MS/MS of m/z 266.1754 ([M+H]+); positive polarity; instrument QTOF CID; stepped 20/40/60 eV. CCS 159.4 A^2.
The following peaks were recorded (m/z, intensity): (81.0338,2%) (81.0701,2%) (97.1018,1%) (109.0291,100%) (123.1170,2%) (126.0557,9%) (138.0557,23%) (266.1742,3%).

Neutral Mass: 265.1678
Precursor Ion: C15H24NO3+
Fragments: 138.0557 C7H8NO2+, 126.0557 C6H8NO2+, 109.0291 C6H5O2+
Formula: C15H23NO3
Rdbe: 5
Groups: amide; furan
Smiles: Cc1ccoc1C(=O)NCC1CCOC1C(C)(C)C
